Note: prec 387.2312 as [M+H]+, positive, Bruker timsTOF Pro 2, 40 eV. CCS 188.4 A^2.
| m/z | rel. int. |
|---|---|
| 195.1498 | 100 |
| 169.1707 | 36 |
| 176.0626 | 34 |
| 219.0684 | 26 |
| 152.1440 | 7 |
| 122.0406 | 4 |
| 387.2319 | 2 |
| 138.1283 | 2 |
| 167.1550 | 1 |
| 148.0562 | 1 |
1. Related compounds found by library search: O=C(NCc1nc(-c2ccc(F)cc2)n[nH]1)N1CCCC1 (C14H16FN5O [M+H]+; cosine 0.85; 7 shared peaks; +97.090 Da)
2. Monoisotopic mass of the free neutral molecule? 386.2230
3. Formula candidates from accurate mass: C22H30F4O (+1.7 ppm), C20H27FN6O (+2.3 ppm), C16H35FN2O5S (-3.0 ppm); 56 CHNOPSFCl formulas within 10 ppm
4. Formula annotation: C20H27FN6O
5. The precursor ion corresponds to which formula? C20H28FN6O+
6. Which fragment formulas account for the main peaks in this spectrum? 219.0684 C10H8FN4O+; 195.1498 C11H19N2O+; 176.0626 C9H7FN3+; 169.1707 C10H21N2+; 152.1440 C10H18N+
7. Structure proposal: CN1CCC(C2CCN(C(=O)NCc3nc(-c4ccc(F)cc4)n[nH]3)C2)CC1
